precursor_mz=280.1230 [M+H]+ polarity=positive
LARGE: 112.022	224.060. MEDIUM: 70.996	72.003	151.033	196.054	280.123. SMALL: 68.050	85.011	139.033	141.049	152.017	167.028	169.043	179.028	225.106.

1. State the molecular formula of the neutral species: C12H17N5OS
2. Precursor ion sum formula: C12H18N5OS+
3. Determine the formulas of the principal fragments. 224.060 C8H10N5OS+; 139.033 C6H7N2S+; 112.022 C5H6NS+
4. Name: 1-tert-butyl-N-[(4-methyl-1,3-thiazol-2-yl)methyl]-1H-1,2,3-triazole-4-carboxamide
5. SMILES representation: n1(C(C)(C)C)cc(C(=O)NCc2nc(C)cs2)nn1
6. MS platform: Bruker timsTOF Pro 2
7. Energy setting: 20/40/60 eV combined
8. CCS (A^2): 169.5
